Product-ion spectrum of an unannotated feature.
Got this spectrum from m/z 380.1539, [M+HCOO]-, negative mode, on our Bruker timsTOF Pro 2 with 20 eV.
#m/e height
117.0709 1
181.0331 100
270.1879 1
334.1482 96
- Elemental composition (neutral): C18H25NO3S
- Suggested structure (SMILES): C1CC(C(=O)NC2C(C)CCCC2C)c2ccccc2S1(=O)=O
